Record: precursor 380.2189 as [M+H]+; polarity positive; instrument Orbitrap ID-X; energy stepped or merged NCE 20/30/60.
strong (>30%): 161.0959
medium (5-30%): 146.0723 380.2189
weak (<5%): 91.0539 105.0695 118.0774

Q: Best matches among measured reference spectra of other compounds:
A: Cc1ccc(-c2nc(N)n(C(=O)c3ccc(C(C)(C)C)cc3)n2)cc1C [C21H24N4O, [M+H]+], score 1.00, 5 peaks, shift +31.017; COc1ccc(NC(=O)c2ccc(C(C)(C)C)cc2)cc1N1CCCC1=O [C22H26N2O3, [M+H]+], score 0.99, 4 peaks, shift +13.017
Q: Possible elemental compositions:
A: C20H33N3S2 (+0.1 ppm), C16H30FN3O6 (-0.6 ppm), C20H25N7O (-1.1 ppm); 21 CHNOPSFCl formulas within 5 ppm
Q: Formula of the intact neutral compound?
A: C20H25N7O
Q: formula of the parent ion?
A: C20H26N7O+
Q: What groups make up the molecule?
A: amide; benzene ring; piperazine; pyrimidine
Q: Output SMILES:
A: Cn1nnc2c(N3CCN(C(=O)c4ccc(C(C)(C)C)cc4)CC3)ncnc21
